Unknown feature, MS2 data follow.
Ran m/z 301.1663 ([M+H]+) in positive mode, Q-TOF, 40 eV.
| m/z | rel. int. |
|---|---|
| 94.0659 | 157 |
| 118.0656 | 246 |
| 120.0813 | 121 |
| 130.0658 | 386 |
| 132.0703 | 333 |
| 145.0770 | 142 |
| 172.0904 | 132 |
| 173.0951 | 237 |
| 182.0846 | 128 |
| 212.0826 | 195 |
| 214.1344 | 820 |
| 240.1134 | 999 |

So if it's [M+H]+, the molecule itself is 301.1663 - 1.0073 = 300.1590 Da.
Exam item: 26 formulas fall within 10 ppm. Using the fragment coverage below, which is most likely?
C16H20N4O2 +1.3 ppm, 100%
C14H25N2O3P -4.2 ppm, 77%
C9H17FN10O +6.5 ppm, 100%
Equal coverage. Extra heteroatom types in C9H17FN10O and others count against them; C16H20N4O2 stands (+1.3 ppm, RDBE 9).
Peak-by-peak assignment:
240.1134 C14H14N3O+, loss of C2H7NO
214.1344 C13H16N3+, loss of C3H5NO2
212.0826 C12H10N3O+, loss of C4H11NO
182.0846 C12H10N2+, loss of C4H11N2O2
Substructure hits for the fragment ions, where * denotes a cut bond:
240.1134 *C(=O)Nc1c(C)c(C2CC2)nn1-c1ccccc1
214.1344 *Nc1c(C)c(C2CC2)nn1-c1ccccc1
182.0846 *c1c(C2CC2)nn(-c2ccccc2)c1*
Compound: Cc1c(C2CC2)nn(-c2ccccc2)c1NC(=O)NCCO; Formula: C16H20N4O2
